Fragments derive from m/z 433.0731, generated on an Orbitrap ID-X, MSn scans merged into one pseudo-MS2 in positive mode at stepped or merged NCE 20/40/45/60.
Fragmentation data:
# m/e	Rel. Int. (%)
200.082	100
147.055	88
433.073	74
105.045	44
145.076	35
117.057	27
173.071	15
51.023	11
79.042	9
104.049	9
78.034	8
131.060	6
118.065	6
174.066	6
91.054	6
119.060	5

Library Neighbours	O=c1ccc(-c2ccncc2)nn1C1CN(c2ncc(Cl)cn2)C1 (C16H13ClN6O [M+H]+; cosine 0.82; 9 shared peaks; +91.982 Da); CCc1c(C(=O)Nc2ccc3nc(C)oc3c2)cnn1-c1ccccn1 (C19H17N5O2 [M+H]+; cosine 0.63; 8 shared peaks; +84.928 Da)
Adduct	[M+H]+
Formula	C19H17ClN4O4S
Groups	methoxy, sulfonamide, benzene ring, pyridine, aryl chloride
Smiles	COc1ccc(Cl)cc1S(=O)(=O)N1CC(n2nc(-c3ccncc3)ccc2=O)C1
